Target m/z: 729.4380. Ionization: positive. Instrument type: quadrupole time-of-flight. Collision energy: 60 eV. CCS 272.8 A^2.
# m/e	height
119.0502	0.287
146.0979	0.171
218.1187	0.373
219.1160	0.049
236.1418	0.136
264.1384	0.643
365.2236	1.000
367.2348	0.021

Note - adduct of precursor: [2M+H]+. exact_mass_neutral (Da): 364.2151. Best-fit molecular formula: C23H28N2O2. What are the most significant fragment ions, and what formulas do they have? 365.2236 C23H29N2O2+, 264.1384 C18H18NO+, 236.1418 C17H18N+, 218.1187 C13H16NO2+, 146.0979 C10H12N+, 119.0502 C8H7O+. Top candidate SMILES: Cc1cc2c(cc1C)N(C(=O)c1ccc(CN(C)C(=O)C(C)C)cc1)CC2.
